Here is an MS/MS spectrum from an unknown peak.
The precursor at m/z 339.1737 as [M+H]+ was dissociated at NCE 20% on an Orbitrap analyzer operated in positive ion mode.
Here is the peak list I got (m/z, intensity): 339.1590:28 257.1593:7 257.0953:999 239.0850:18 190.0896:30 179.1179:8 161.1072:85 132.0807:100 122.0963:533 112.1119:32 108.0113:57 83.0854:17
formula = C17H26N2O3S
smiles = Cc1ccc(C)c(NC(=O)CN(C2CCCCC2)S(C)(=O)=O)c1
